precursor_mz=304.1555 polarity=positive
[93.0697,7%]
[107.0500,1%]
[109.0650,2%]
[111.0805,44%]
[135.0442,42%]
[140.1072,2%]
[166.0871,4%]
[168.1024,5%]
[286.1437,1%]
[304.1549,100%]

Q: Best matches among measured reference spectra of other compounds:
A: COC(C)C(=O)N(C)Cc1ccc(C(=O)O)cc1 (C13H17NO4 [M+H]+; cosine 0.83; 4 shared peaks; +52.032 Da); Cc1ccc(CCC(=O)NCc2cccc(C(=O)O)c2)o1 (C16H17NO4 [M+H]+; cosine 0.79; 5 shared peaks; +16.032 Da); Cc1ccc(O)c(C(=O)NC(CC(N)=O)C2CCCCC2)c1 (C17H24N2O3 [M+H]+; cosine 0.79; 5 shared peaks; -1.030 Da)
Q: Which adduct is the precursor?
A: [M+H]+
Q: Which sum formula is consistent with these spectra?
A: C17H21NO4
Q: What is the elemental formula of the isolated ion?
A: C17H22NO4+
Q: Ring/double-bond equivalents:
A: 8
Q: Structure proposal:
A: C1CCC2COC(C(=O)N(C)Cc3ccc(C(=O)O)cc3)C12
Q: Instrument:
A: Bruker timsTOF Pro 2
Q: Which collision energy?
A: 20 eV
Q: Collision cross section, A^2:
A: 171.9
